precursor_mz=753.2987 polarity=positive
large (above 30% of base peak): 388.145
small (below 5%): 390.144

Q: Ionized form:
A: [2M+Na]+
Q: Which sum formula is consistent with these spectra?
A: C18H21F2N3O3
Q: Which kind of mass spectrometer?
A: Bruker timsTOF Pro 2
Q: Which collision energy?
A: 40 eV
Q: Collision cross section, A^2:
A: 275.8
